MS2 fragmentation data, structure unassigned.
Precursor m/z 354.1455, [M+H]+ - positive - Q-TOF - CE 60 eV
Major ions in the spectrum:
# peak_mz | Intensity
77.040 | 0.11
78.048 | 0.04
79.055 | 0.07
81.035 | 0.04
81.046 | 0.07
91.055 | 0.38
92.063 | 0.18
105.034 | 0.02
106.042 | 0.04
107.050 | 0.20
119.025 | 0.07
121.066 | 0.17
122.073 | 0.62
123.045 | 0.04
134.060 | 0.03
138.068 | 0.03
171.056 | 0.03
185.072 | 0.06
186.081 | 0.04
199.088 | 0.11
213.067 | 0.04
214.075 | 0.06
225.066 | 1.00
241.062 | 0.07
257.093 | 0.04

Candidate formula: C19H19N3O4. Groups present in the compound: methoxy; urea; benzene ring; pyridine; furan. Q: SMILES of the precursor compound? COc1cc(C)ccc1Oc1ccc(NC(=O)NCc2ccco2)cn1.
